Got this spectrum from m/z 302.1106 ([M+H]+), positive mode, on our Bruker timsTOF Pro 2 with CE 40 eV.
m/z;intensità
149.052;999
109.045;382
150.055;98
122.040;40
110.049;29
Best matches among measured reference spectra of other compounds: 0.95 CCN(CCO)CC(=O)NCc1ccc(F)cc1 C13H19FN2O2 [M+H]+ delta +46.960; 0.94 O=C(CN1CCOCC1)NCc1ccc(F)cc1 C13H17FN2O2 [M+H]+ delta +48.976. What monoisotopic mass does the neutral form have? 301.1027. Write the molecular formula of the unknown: C16H13F2N3O. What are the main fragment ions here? 122.040 C7H5FN+; 109.045 C7H6F+. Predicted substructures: amide, benzene ring, imidazole, aryl fluoride. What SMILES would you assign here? O=C(Cc1ccccc1F)NCc1nc2cc(F)ccc2[nH]1.
